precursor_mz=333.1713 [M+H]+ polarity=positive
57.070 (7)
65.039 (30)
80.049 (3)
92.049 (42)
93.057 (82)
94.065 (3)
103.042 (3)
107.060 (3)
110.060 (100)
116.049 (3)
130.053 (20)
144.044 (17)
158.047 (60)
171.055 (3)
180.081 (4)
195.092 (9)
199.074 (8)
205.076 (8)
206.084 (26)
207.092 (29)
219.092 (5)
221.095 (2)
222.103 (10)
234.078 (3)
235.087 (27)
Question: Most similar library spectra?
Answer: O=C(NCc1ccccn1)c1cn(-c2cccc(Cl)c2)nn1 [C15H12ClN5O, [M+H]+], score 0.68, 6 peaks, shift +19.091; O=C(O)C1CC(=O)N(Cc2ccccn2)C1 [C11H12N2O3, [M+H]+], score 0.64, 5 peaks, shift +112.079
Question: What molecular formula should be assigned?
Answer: C20H20N4O
Question: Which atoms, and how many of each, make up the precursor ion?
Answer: C20H21N4O+
Question: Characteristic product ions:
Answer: 57.070 = butyl cation
Question: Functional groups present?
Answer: benzene ring; pyridine; indole
Question: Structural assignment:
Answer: CCCCc1nnc(-c2cc3ccccc3n2Cc2ccccn2)o1
Question: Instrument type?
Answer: Orbitrap ID-X
Question: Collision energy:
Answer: 60% (normalized)
